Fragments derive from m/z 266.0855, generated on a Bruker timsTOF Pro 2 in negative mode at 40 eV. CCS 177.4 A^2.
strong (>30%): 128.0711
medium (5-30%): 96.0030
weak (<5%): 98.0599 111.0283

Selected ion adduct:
[M-H]-
What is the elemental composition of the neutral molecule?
C13H17NO3S
Identify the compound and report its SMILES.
CC(C(=O)N1CCC(C)(C(=O)O)C1)c1cccs1
What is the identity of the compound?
3-methyl-1-[2-(thiophen-2-yl)propanoyl]pyrrolidine-3-carboxylic acid
